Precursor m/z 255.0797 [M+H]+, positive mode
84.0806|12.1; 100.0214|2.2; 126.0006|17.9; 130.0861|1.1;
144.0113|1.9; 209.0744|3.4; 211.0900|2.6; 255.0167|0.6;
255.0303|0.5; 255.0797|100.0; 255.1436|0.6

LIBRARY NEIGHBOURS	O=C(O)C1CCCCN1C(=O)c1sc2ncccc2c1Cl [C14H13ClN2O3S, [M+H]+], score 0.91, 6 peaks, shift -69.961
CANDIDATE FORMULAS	C11H14N2O3S (-0.4 ppm), C10H16ClFO4 (+1.2 ppm), C6H15ClN6OS (+3.0 ppm); 13 CHNOPSFCl formulas within 5 ppm
FORMULA	C11H14N2O3S
RDBE	6
SMILES	Cc1ncsc1C(=O)N1CCCCC1C(=O)O
INSTRUMENT	Orbitrap ID-X
COLLISION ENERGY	NCE 20%
